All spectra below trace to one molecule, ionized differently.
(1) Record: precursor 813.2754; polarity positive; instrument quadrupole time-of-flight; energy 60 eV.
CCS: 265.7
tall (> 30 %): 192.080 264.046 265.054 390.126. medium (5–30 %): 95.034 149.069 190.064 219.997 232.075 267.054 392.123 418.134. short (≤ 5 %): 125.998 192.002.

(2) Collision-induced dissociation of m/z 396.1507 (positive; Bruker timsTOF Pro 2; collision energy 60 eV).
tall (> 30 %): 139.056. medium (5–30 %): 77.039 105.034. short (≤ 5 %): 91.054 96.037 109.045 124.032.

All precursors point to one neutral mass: 395.1431 from 813.2754 as [2M+Na]+, 395.1434 from 396.1507 as [M+H]+.
FORMULA	C17H22FN5O3S
FRAGMENTS	from the [2M+Na]+ precursor, 264.046 C11H12FNNaO2S+, 192.080 C9H12FNNaO+
SMILES	COc1ccc(CN(C)C(=O)CSc2nnnn2CC2CCCO2)cc1F
